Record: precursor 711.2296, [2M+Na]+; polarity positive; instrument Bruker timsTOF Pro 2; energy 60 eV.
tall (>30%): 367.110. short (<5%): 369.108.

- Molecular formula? C18H20N2O3S
